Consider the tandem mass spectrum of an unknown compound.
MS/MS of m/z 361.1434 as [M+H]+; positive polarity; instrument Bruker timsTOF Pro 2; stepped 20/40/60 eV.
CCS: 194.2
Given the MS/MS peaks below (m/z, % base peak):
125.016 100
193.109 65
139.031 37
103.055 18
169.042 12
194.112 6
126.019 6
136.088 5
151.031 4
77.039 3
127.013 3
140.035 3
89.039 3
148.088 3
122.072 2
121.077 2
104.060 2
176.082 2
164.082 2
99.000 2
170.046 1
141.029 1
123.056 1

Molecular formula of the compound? C18H21ClN4O2. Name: 3-(4-chlorophenyl)-3-({[3-(1,5-dimethyl-1H-pyrazol-4-yl)-1,2-oxazol-5-yl]methyl}amino)propan-1-ol. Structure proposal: C(O)CC(NCc1cc(-c2cnn(C)c2C)no1)c1ccc(Cl)cc1.
